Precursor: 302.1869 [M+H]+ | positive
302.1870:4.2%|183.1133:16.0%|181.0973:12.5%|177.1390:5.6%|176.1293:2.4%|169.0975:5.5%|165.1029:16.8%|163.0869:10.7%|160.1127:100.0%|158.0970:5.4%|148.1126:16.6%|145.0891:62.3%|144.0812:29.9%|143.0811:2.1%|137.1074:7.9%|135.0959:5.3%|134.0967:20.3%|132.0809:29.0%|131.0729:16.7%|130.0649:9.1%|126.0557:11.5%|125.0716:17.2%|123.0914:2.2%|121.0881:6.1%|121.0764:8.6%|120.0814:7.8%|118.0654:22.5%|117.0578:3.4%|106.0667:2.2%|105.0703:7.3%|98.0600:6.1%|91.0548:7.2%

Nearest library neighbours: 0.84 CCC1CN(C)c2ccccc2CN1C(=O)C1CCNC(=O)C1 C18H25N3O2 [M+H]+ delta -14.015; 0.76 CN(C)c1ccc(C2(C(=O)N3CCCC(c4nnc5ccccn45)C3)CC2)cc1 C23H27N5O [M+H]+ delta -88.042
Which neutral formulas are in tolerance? C9H25ClFN7O (+1.0 ppm), C8H25FN7O2P (+1.6 ppm), C17H23N3O2 (+2.0 ppm), C10H20FN9O (+7.1 ppm); 14 CHNOPSFCl formulas within 10 ppm
Formula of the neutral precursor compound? C17H23N3O2
Write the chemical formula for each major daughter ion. 165.1029 C9H13N2O+, 160.1127 C11H14N+, 145.0891 C10H11N+, 144.0812 C10H10N+, 134.0967 C9H12N+, 132.0809 C9H10N+, 125.0716 C6H9N2O+, 118.0654 C8H8N+
Predicted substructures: amide; lactam; aniline nitrogen; benzene ring
What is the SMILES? CC1CN(C)c2ccccc2CN1C(=O)C1CCNC(=O)C1
Which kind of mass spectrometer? Bruker timsTOF Pro 2
Which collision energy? 40 eV
CCS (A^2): 166.9
